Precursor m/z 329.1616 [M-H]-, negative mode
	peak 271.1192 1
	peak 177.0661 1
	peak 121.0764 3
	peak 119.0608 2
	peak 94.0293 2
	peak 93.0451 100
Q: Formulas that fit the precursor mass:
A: C17H30O2S2 (+0.5 ppm), C17H22N4O3 (-1.0 ppm), C16H30Cl2F2 (-1.2 ppm), C10H28ClN6O2P (-3.4 ppm), C10H19FN10O2 (+3.7 ppm); 21 CHNOPSFCl formulas within 5 ppm
Q: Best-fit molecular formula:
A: C17H22N4O3
Q: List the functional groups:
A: amide; methoxy; pyridine; imidazole
Q: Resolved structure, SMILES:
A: COCCOc1cc(CNC(=O)C2CCc3nc[nH]c3C2)ccn1
Q: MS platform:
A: Orbitrap ID-X
Q: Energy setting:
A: NCE 60%
